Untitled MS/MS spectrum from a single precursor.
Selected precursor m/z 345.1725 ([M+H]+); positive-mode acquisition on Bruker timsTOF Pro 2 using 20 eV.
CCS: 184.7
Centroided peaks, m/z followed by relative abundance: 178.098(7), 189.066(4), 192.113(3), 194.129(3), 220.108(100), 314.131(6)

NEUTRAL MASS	344.1649
PRECURSOR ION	C18H22FN4O2+
FORMULA	C18H21FN4O2
SMILES	CN1C(=O)CCC(C(=O)NCc2cccc(F)c2)C1c1cnn(C)c1
